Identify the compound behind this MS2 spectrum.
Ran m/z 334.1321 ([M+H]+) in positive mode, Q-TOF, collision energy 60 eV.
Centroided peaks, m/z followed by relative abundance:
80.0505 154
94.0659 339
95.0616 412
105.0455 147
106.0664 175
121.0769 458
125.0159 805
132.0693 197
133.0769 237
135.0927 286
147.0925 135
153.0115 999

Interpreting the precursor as [M+H]+ gives M = 334.1321 - 1.0073, i.e. 333.1248 Da.
Mass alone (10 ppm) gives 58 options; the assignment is C17H20ClN3O2, error +1.3 ppm, RDBE 9.
Fragment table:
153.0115 C8H6ClO+, loss of C9H15N3O
133.0769 C8H9N2+, loss of C9H12ClNO2
125.0159 C7H6Cl+, loss of C10H15N3O2; chlorobenzyl
121.0769 C7H9N2+, loss of C10H12ClNO2
106.0664 C7H8N+, loss of C10H13ClN2O2
105.0455 C6H5N2+, loss of C11H16ClNO2
95.0616 C5H7N2+, loss of C12H14ClNO2
94.0659 C6H8N+, loss of C11H13ClN2O2
80.0505 C5H6N+, loss of C12H15ClN2O2
Pretty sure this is Cc1ccc(C(=O)NC2CCOC(c3cnn(C)c3)C2)c(Cl)c1 - formula checks out as C17H20ClN3O2.
